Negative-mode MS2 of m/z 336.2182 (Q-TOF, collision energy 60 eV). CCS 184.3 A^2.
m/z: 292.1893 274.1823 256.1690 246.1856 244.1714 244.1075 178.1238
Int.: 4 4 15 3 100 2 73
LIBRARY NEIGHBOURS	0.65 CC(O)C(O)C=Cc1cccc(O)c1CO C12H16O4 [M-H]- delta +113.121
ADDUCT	[M-H]-
FORMULA	C19H31NO4
FRAGMENTS	292.1893 C17H26NO3-; 274.1823 C17H24NO2-; 256.1690 C17H22NO-; 246.1856 C16H24NO-; 244.1714 C16H22NO-; 178.1238 C11H16NO-
SMILES	C1C2CC3CC1CC(C(=O)NCC1(OCCO)CCOCC1)(C3)C2
